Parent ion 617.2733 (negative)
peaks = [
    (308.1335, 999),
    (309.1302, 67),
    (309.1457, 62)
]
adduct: [2M-H]-
formula: C16H23NO3S
fragments: 308.1335 C16H22NO3S-
rdbe: 6
instrument: Bruker timsTOF Pro 2
collision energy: 20 eV
ccs: 246.2
